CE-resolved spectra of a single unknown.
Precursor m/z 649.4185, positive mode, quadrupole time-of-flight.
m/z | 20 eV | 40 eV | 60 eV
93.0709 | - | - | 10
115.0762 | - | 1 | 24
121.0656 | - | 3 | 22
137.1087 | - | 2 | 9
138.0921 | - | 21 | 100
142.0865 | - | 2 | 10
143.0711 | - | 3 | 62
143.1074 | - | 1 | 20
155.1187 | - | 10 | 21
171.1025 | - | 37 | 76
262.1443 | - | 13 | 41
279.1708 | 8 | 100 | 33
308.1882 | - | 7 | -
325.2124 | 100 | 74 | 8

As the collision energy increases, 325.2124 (C17H29N2O4+) gives way to 138.0921 (C8H12NO+) as the dominant ion.
{"adduct": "[2M+H]+", "formula": "C17H28N2O4", "smiles": "CCOC(=O)CC(C)(C)CC(=O)NC1CCC(=O)NC1C1CC1", "name": "ethyl 4-[(2-cyclopropyl-6-oxopiperidin-3-yl)carbamoyl]-3,3-dimethylbutanoate"}
